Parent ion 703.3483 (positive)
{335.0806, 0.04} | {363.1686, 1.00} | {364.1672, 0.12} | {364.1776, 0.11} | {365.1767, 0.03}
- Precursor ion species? [2M+Na]+
- Formula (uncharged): C20H24N2O3
- Which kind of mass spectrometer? Bruker timsTOF Pro 2
- Energy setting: stepped 20/40/60 eV
- CCS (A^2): 267.6
